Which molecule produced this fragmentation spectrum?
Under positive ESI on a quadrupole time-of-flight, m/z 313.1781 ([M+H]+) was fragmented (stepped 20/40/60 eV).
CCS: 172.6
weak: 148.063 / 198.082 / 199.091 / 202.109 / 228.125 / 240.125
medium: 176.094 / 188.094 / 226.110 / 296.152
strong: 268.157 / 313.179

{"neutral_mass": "312.1699", "fragments": "296.152 C16H18N5O+; 268.157 C15H18N5+; 226.110 C12H12N5+; 188.094 C9H10N5+; 176.094 C8H10N5+", "formula": "C16H20N6O", "smiles": "NC(=O)C1C2CCCC2CN1c1ncnc2c1ncn2C1CC1", "name": "2-(9-cyclopropyl-9H-purin-6-yl)-octahydrocyclopenta[c]pyrrole-1-carboxamide"}
